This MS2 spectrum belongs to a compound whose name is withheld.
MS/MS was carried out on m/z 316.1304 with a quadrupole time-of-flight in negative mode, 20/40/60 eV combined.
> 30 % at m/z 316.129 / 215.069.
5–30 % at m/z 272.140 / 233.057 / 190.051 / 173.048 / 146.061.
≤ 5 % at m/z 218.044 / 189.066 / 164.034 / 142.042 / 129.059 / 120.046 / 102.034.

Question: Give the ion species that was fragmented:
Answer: [M-H]-
Question: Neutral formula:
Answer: C16H19N3O4
Question: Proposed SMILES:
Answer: CC(NC(=O)c1cccc(C(=O)O)c1)c1nc(C(C)(C)C)no1
